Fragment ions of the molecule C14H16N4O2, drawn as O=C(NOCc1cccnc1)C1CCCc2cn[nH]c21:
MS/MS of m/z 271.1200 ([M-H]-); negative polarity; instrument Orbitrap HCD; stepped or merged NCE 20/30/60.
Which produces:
41.9981; 100.0 [CNO-]
108.0450; 49.0 [C6H6NO-]
117.0455; 3.2 [C7H5N2-]
119.0609; 42.5 [C7H7N2-]
134.0718; 5.8 [C7H8N3-]
142.0407; 2.6
144.0562; 5.6 [C8H6N3-]
146.0718; 3.6 [C8H8N3-]
162.0666; 37.2 [C8H8N3O-]
164.0822; 29.4 [C8H10N3O-]
179.0693; 30.8 [C8H9N3O2-]
271.1192; 65.9 [C14H15N4O2-]
